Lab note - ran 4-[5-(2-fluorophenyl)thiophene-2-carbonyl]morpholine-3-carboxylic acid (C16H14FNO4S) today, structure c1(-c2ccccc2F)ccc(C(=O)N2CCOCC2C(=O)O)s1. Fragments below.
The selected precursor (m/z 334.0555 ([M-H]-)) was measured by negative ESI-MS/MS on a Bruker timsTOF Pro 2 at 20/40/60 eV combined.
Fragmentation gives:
157.0115, Intensität 6; 177.0179, Intensität 100; 221.0074, Intensität 19; 334.0548, Intensität 3
CCS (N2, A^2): 192.8
